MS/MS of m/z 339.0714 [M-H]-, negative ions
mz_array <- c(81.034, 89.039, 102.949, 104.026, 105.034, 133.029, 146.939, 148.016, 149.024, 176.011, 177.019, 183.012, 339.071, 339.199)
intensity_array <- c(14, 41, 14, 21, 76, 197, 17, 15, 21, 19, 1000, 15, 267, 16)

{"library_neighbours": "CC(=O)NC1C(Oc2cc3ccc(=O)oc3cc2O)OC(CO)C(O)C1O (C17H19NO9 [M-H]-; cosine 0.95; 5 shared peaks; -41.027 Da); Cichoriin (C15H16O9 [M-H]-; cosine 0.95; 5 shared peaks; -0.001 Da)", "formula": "C15H16O9", "fragments": "177.019 C9H5O4-; 133.029 C8H5O2-", "rdbe": "8", "np_class": "Shikimates and Phenylpropanoids / Coumarins / Simple coumarins", "smiles": "C1(O)C(Oc2cc3ccc(=O)oc3cc2O)OC(CO)C(O)C1O", "name": "Esculin", "reported_from": "Fraxinus ornus, Fraxinus longicuspis, Taraxacum officinale, Olea europaea and others", "instrument": "Orbitrap ID-X", "collision_energy": "merged NCE 20/30/60"}
